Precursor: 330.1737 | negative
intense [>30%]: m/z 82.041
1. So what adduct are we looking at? [M-H]-
2. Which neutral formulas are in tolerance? C17H22FN5O (+0.4 ppm), C15H27FN3O2P (-4.6 ppm), C12H28F2N3O3P (-8.0 ppm); 26 CHNOPSFCl formulas within 10 ppm
3. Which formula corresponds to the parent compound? C17H22FN5O
4. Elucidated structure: CCn1nccc1NC(=O)NC1CCCN(c2ccccc2F)C1
5. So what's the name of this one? 3-(1-ethyl-1H-pyrazol-5-yl)-1-[1-(2-fluorophenyl)piperidin-3-yl]urea
6. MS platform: Bruker timsTOF Pro 2
7. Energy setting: 60 eV
8. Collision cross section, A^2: 185.1
